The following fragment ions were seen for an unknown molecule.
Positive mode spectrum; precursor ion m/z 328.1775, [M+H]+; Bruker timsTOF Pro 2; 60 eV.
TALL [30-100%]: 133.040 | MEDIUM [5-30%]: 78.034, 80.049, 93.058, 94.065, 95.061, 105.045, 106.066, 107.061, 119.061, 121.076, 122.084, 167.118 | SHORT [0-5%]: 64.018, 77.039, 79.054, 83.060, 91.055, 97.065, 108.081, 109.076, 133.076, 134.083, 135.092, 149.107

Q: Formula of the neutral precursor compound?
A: C17H21N5O2
Q: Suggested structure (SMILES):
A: Cn1nccc1C1OCCCC1CNC(=O)c1ccc(C#N)n1C
